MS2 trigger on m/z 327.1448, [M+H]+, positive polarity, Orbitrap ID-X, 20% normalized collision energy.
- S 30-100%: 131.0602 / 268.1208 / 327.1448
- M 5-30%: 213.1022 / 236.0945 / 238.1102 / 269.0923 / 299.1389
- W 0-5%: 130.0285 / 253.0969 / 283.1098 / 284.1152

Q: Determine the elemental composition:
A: C17H18N4O3
Q: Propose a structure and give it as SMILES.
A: COc1cc(-c2nnn(-c3ccccc3)c2N)cc(OC)c1OC
